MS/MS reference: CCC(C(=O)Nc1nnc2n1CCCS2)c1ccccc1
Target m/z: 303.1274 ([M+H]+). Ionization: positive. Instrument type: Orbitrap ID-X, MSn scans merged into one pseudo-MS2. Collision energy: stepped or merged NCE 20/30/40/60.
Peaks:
SMALL [≤ 5 %]	59.048,59.990,70.040,73.011,73.993,84.985,117.023
MEDIUM [5–30 %]	43.029,44.979,65.038,116.015,119.085,129.023
LARGE [> 30 %]	91.054,157.054,303.128
